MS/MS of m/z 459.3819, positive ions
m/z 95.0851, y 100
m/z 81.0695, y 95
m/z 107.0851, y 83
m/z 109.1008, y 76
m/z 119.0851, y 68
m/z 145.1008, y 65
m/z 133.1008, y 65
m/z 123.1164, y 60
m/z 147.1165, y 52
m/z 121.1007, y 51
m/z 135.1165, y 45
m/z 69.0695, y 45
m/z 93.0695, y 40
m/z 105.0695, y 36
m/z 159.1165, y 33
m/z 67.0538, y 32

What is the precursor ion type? [M+H-H2O]+
Give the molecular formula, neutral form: C30H52O4
Anything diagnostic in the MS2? 69.0695 = prenyl cation
What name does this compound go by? Protopanaxatriol
Connectivity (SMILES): CC(C)=CCCC(C)(O)C1CCC2(C)C1C(O)CC1C3(C)CCC(O)C(C)(C)C3C(O)CC12C
Which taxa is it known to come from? Panax ginseng
Which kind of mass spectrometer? Orbitrap ID-X
Collision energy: NCE 60%
